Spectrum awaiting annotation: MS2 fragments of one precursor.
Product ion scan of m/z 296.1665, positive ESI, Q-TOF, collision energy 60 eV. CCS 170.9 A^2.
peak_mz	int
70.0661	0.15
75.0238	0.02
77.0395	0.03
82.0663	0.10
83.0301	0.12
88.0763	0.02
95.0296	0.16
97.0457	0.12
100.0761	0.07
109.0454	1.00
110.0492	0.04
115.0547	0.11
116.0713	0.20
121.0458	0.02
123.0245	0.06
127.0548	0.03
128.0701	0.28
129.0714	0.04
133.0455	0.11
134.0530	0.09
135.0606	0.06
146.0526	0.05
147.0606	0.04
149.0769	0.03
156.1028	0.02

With [M+H]+ as the ion type, we get M = 296.1665 - 1.0073 = 295.1592.
Q: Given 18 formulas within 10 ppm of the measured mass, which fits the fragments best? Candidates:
C16H22FNO3 +2.9 ppm, 98%
C14H19F2N5 -5.5 ppm, 79%
C10H23FN5O2P +6.4 ppm, 44%
C9H19F2N7O2 +8.1 ppm, 47%
Evidence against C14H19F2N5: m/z 128.0701 is matched only by C6H10NO2+ from C16H22FNO3.
C16H22FNO3 explains the most fragment signal, so it is taken as the formula (+2.9 ppm, 6 rings plus double bonds).
Taking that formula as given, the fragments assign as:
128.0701 C6H10NO2+, loss of C10H13FO
116.0713 C5H10NO2+, loss of C11H13FO
109.0454 C7H6F+, loss of C9H17NO3; fluorobenzyl
95.0296 C6H4F+, loss of C10H19NO3
70.0661 C4H8N+, loss of C12H15FO3
Fragment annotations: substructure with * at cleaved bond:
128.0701 *C(*)N(C)CC(=O)OCC
116.0713 *N(C)CC(=O)OCC
109.0454 *C(*)c1ccc(F)cc1
95.0296 *c1ccc(F)cc1
This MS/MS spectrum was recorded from CCOC(=O)CN(C)C1CCOC(c2ccc(F)cc2)C1, which has the formula C16H22FNO3.
